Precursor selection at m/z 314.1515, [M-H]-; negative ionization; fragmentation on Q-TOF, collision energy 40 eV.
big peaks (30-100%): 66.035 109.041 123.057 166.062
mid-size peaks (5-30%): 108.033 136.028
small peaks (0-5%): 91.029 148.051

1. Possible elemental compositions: C17H21N3O3 (+1.5 ppm), C15H23F2N3S (+2.2 ppm), C8H26N7O2PS (-5.9 ppm), C17H21F4N (-7.1 ppm), C10H26N3O6P (+9.1 ppm); 34 CHNOPSFCl formulas within 10 ppm
2. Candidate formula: C17H21N3O3
3. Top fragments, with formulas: 166.062 C7H8N3O2-, 123.057 C6H7N2O-, 109.041 C5H5N2O-
4. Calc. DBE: 9
5. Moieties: amide, methoxy, benzene ring
6. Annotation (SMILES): COc1ccc(CC(C)N(C)C(=O)c2cc(C(N)=O)c[nH]2)cc1
